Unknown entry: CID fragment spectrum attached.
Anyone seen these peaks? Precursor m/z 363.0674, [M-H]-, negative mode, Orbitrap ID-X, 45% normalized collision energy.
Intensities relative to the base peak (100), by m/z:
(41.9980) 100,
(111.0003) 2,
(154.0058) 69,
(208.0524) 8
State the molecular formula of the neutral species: C18H18Cl2N2O2. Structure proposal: O=C(NCCCCNC(=O)c1cccc(Cl)c1)c1cccc(Cl)c1.
